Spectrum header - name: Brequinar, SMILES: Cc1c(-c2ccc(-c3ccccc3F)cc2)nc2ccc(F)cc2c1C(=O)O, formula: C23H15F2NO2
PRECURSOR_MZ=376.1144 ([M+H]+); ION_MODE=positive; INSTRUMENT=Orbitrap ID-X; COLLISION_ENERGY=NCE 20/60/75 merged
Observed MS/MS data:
121.045 = 251; 128.049 = 85; 133.045 = 618; 134.040 = 451; 140.050 = 243 (C10H6N+); 148.056 = 305 (C9H7FN+); 158.040 = 676 (C10H5FN+); 160.056 = 586 (C10H7FN+); 171.061 = 81 (C12H8F+); 176.051 = 131 (C10H7FNO+); 178.067 = 75 (C10H9FNO+); 309.096 = 75; 329.102 = 112 (C22H13F2N+); 332.125 = 149 (C22H16F2N+); 348.120 = 83 (C22H16F2NO+); 376.115 = 999 (C23H16F2NO2+)
